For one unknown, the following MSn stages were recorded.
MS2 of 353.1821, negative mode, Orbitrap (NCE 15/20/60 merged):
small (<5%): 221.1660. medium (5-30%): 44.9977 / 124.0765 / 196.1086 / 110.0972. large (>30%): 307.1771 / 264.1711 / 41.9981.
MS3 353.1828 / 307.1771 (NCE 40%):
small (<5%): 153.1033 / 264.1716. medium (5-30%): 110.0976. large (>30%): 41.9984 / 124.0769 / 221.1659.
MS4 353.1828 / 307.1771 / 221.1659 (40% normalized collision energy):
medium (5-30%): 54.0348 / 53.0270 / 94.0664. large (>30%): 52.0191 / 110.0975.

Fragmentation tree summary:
C16H25N4O5-, minus CH2O2 gives C15H23N4O3-
{"adduct": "[M+HCOO]-", "formula": "C15H24N4O3", "smiles": "C1CC(CNC(=O)NCc2cn(C(C)(C)C)c(=O)[nH]c2=O)C1"}
